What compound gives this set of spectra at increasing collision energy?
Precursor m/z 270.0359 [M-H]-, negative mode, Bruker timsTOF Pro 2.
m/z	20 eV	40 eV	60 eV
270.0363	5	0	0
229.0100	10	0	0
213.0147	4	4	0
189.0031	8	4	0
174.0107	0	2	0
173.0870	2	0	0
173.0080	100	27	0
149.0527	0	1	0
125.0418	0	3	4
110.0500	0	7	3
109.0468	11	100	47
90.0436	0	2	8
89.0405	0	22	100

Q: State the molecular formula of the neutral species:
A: C10H10FN3O3S
Q: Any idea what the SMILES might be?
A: Cc1nonc1NS(=O)(=O)c1cccc(F)c1C
